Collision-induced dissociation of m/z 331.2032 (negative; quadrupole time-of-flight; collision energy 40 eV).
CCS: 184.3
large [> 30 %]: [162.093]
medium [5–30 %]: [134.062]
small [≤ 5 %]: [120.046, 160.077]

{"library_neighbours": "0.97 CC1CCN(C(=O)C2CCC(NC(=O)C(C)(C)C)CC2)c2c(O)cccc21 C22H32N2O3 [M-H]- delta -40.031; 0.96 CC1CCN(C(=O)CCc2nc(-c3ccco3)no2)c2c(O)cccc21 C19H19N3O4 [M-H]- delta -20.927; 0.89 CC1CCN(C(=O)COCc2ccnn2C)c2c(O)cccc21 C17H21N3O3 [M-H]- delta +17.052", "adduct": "[M-H]-", "formula": "C19H28N2O3", "fragments": "162.093 C10H12NO-; 134.062 C8H8NO-", "groups": "amide, phenol, tertiary amine, benzene ring, morpholine", "smiles": "N1(CCCCC(=O)N2CCC(C)c3cccc(O)c32)CCOCC1"}
